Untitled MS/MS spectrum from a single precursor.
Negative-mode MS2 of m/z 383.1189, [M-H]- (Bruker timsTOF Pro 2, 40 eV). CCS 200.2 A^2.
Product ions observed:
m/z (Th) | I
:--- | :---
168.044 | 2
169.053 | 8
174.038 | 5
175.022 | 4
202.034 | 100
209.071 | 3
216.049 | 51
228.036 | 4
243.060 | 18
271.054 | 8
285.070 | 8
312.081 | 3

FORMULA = C19H20N4O3S
SMILES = CC(=O)N1CC(NC(=O)c2cc(-c3cc(C)sc3C)nc3onc(C)c23)C1
